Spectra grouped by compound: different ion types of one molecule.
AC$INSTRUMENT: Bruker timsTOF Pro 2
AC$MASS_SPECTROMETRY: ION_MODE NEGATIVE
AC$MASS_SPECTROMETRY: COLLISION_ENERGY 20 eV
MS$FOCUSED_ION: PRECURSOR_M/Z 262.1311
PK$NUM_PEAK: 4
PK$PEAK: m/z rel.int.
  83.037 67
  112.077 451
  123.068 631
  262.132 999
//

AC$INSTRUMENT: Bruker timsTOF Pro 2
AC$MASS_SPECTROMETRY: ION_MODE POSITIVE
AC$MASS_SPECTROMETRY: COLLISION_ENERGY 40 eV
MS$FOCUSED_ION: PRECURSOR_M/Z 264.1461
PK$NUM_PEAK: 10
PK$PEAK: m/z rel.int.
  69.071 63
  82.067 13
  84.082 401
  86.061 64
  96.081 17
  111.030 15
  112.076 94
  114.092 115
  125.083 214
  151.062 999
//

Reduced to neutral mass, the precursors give 263.1384 from 262.1311 as [M-H]-, 263.1388 from 264.1461 as [M+H]+.
1. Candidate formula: C12H17N5O2
2. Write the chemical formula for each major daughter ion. from the [M+H]+ precursor, 151.062 C6H7N4O+; 125.083 C5H9N4+; 114.092 C6H12NO+; 112.076 C6H10NO+; 84.082 C5H10N+
3. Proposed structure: CC1(C(=O)Nc2nncn2C2CC2)CCCNC1=O
4. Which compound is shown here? N-(4-cyclopropyl-4H-1,2,4-triazol-3-yl)-3-methyl-2-oxopiperidine-3-carboxamide
